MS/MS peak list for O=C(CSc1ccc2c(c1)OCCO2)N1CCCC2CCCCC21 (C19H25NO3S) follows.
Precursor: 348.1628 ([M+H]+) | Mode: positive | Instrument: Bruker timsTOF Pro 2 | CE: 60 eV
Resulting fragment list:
BIG PEAKS	81.070 [C6H9+] / 96.081 [C6H10N+] / 137.060 [C8H9O2+]
MID-SIZE PEAKS	67.055 [C5H7+] / 77.039 [C6H5+] / 79.054 [C6H7+] / 93.033 [C6H5O+] / 93.070 [C7H9+] / 95.086 [C7H11+] / 123.117 [C9H15+] / 136.052 [C8H8O2+] / 140.144 [C9H18N+] / 167.016 [C8H7O2S+] / 181.032 [C9H9O2S+]
SMALL PEAKS	138.128 [C9H16N+] / 166.124 [C10H16NO+]
